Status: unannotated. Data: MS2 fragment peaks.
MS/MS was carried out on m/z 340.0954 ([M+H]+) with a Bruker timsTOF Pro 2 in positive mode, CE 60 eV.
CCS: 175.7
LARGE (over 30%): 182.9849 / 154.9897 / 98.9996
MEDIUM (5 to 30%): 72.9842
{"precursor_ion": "C16H19ClNO5+", "fragments": "182.9849 C8H4ClO3+; 154.9897 C7H4ClO2+; 98.9996 C5H4Cl+", "formula": "C16H18ClNO5", "smiles": "c1c(C(=O)N2CCCC(CCC(=O)O)C2)cc2c(c1Cl)OCO2"}
